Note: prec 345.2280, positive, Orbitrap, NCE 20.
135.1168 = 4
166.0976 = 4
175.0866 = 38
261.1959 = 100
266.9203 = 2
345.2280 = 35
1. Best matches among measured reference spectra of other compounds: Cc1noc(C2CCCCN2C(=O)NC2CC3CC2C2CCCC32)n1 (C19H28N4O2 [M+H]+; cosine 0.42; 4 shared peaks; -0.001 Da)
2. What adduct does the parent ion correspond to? [M+H]+
3. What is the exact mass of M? 344.2212
4. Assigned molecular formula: C19H28N4O2
5. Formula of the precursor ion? C19H29N4O2+
6. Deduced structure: Cc1nc(C2CCCN2CC(=O)NC2C3CC4CC(C3)CC2C4)no1
